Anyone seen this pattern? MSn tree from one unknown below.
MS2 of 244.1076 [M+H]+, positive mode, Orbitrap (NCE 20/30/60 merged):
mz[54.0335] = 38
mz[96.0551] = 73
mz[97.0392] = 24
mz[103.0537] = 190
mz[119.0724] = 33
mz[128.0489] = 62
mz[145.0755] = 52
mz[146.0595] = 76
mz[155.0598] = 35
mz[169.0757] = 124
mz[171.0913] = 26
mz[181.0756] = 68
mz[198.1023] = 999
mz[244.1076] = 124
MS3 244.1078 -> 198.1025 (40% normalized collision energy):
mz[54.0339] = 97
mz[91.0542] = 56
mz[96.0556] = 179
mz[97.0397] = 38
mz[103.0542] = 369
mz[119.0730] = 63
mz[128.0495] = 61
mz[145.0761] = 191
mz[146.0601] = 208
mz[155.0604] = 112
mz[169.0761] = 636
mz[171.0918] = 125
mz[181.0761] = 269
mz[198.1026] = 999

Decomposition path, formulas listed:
C13H14N3O2+ -(CH2O2)-> C12H12N3+
So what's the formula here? C13H13N3O2. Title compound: (2S)-3-phenyl-2-[(pyrimidin-2-yl)amino]propanoic acid. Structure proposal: O=C(O)C(Cc1ccccc1)Nc1ncccn1.
